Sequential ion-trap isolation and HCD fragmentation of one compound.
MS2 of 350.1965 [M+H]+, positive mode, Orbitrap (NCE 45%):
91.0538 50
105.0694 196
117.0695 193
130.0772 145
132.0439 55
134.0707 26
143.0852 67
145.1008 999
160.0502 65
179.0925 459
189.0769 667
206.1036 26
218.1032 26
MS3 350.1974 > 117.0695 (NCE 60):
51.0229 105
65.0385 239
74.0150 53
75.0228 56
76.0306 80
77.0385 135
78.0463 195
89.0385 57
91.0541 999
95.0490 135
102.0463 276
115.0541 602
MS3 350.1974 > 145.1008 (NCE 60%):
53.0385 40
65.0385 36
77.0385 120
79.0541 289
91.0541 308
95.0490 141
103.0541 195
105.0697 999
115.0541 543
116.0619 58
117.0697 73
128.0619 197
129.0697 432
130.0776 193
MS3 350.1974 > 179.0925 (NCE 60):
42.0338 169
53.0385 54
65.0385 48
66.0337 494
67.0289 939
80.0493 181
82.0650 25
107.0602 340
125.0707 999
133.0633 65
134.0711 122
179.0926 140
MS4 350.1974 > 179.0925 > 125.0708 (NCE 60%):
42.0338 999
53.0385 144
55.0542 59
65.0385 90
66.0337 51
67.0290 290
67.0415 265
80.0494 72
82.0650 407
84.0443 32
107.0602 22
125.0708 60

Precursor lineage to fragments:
C20H24N5O+ -(C11H15N5O)-> C9H9+
C20H24N5O+ -(C9H11N5O)-> C11H13+
formula	C20H23N5O
smiles	Cc1cc(C)n2nc(CC(=O)N3CCCC3c3ccccc3C)nc2n1
